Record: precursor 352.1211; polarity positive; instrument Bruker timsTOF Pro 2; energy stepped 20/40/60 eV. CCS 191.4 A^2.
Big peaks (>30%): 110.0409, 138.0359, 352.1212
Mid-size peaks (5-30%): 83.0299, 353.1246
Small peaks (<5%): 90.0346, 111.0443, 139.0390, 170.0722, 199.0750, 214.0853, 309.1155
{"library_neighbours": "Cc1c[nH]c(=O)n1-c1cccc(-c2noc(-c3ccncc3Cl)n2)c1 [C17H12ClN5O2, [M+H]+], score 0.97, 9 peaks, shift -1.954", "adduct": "[M+H]+", "candidate_formulas": "C18H14FN5O2 (+1.9 ppm), C10H24ClFN3O5P (+3.4 ppm), C10H18FN7O4S (+3.8 ppm), C19H23Cl2NO (-5.3 ppm), C12H18F5NO5 (+9.4 ppm); 79 CHNOPSFCl formulas within 10 ppm", "formula": "C18H14FN5O2", "precursor_ion": "C18H15FN5O2+", "groups": "benzene ring, pyridine, imidazole, aryl fluoride", "smiles": "Cc1cnc(F)cc1-c1nc(-c2cccc(-n3c(C)c[nH]c3=O)c2)no1"}
